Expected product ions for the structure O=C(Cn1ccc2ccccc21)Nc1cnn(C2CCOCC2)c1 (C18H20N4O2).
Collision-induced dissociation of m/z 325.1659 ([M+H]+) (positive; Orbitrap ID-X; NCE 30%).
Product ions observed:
325.1657,0.34 253.1081,0.67 241.1081,0.28 225.1132,0.07 130.0646,1.00 85.0643,0.14 67.0538,0.15 57.0695,0.08 55.0539,0.03 43.0176,0.06
